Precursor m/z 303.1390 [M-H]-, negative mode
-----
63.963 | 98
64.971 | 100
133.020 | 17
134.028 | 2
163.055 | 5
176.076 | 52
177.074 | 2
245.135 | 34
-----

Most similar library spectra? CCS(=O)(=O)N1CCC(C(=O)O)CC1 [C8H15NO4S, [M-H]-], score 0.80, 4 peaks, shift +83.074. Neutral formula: C13H24N2O4S. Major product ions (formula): 176.076 C7H14NO2S-; 64.971 HO2S-; 63.963 O2S-. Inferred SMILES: CN(C1CCCCC1)S(=O)(=O)N(CC(=O)O)CC1CC1. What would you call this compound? 2-{[cyclohexyl(methyl)sulfamoyl](cyclopropylmethyl)amino}acetic acid. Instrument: Bruker timsTOF Pro 2. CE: 40 eV. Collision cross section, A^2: 170.6.
